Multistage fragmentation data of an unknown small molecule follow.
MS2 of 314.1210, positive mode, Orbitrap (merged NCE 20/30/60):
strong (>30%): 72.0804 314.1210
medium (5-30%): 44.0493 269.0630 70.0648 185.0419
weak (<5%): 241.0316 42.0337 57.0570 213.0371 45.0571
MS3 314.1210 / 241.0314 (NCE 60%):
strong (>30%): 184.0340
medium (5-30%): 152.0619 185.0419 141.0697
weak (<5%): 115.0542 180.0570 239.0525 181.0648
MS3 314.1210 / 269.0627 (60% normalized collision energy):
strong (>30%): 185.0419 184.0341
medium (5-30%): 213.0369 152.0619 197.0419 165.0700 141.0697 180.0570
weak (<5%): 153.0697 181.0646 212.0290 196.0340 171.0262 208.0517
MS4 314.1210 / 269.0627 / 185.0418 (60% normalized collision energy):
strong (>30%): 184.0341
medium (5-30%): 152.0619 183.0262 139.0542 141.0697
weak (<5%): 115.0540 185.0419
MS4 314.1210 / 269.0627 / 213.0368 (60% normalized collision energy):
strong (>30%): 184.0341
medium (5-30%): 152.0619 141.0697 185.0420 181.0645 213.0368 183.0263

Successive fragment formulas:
C18H20NO2S+, minus C4H11N gives C14H9O2S+
C18H20NO2S+, minus C2H7N gives C16H13O2S+, minus C4H4O2 gives C12H9S+
C18H20NO2S+, minus C2H7N gives C16H13O2S+, minus C3H4O gives C13H9OS+
Precursor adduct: [M+H]+
Molecular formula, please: C18H19NO2S
Q: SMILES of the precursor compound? CN(C)CCOc1ccc2c(c1)Sc1ccccc1CC2=O
